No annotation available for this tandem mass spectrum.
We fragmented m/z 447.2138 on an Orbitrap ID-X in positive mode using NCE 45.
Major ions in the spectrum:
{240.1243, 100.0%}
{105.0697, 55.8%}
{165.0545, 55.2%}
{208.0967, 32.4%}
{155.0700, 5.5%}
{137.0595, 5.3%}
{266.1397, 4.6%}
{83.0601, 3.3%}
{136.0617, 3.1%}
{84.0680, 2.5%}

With [M+H]+ as the ion type, we get M = 447.2138 - 1.0073 = 446.2065.
Accurate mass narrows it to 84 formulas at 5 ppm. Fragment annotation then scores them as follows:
C20H31FN2O8 +0.2 ppm, 99%
C24H26N6O3 -0.3 ppm, 100%
C19H27ClN10O +1.7 ppm, 100%
Result: C24H26N6O3 (-0.3 ppm, RDBE 15). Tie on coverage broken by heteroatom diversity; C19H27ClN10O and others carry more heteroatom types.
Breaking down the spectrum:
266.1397 C15H16N5+, loss of C9H11NO3
240.1243 C13H14N5+, loss of C11H13NO3
208.0967 C11H14NO3+, loss of C13H13N5
165.0545 C9H9O3+, loss of C15H18N6
137.0595 C8H9O2+, loss of C16H18N6O
136.0617 C5H6N5+, loss of C19H21NO3
105.0697 C8H9+, loss of C16H18N6O3
In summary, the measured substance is COc1cc(OC)cc(C(=O)NCCn2ncc3c(NCCc4ccccc4)ncnc32)c1, of composition C24H26N6O3.
